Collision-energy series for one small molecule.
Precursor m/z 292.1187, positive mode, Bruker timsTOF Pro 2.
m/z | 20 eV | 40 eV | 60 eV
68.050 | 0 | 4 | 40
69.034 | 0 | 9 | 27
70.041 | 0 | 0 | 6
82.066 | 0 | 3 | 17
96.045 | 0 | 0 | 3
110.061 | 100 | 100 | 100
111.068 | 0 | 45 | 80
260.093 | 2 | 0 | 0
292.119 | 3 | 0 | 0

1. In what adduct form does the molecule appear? [M+H]+
2. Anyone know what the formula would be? C15H17NO5
3. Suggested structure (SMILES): COC(=O)c1ccc(OCc2nc(C)c(C)o2)c(OC)c1
4. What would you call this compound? methyl 4-[(4,5-dimethyl-1,3-oxazol-2-yl)methoxy]-3-methoxybenzoate
